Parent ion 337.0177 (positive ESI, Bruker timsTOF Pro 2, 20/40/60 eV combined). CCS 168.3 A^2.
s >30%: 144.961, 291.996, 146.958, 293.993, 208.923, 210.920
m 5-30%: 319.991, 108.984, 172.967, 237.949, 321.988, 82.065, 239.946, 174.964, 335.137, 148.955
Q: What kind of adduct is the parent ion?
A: [M+H]+
Q: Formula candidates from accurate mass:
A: C12H14Cl2N2O3S (+0.6 ppm), C7H11ClF2N4O5S (-0.7 ppm), C11H8N6O3S2 (+1.5 ppm), C10H4N6O8 (+4.1 ppm), C10H12N2O7S2 (+5.4 ppm); 115 CHNOPSFCl formulas within 10 ppm
Q: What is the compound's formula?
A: C12H14Cl2N2O3S
Q: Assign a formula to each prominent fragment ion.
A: 291.996 C11H12Cl2NO2S+; 208.923 C6H3Cl2O2S+; 144.961 C6H3Cl2+
Q: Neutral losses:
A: CH3NO (formamide (or NH3 + CO)) to 291.996
Q: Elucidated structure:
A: NC(=O)C1CCN(S(=O)(=O)c2ccc(Cl)c(Cl)c2)CC1
Q: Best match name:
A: 1-(3,4-dichlorobenzenesulfonyl)piperidine-4-carboxamide
